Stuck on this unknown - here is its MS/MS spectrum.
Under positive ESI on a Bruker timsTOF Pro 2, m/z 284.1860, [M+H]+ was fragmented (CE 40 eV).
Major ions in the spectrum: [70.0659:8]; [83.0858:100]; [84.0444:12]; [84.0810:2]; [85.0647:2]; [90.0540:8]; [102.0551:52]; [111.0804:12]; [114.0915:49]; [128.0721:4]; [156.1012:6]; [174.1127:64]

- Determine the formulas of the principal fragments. 174.1127 C8H16NO3+; 102.0551 C4H8NO2+; 83.0858 C6H11+
- Lost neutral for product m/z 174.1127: C7H10O
- Write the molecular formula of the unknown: C15H25NO4
- Candidate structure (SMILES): O=C(O)CCN(C(=O)CC1CCCC1)C1CCOCC1
- State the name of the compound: 3-[2-cyclopentyl-N-(oxan-4-yl)acetamido]propanoic acid
